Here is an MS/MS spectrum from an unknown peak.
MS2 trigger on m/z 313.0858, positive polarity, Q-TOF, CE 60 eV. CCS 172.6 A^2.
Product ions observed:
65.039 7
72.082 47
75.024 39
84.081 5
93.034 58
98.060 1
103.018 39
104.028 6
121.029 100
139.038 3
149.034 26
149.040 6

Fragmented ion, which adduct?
[M+H]+
From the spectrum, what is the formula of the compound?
C13H16N2O5S
Please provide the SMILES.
CN(C(=O)CNS(=O)(=O)c1ccc(C(=O)O)cc1)C1CC1
Best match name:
4-({[cyclopropyl(methyl)carbamoyl]methyl}sulfamoyl)benzoic acid
